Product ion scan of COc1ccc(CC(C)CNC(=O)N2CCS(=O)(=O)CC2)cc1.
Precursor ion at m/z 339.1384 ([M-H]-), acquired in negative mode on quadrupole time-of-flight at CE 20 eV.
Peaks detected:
```
134.028 ... 999,
247.146 ... 214,
247.151 ... 148,
339.134 ... 36
```
CCS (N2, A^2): 183.9
